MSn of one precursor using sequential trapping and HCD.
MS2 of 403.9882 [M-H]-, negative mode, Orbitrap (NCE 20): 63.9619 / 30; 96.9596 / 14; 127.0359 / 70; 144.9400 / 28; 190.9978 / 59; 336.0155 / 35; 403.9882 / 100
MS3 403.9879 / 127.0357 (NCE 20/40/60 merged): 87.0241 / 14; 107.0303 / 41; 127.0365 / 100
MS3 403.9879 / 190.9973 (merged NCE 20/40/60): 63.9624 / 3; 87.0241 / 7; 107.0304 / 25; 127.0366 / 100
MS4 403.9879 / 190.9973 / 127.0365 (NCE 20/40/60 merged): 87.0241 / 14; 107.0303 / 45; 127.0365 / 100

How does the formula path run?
C14H13BrF2N3O2S-, minus C7H8BrN3O2S gives C7H5F2-
What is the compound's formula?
C14H14BrF2N3O2S
Connectivity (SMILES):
O=S(=O)(Cc1cc(F)ccc1F)N1CC(Cn2cc(Br)cn2)C1
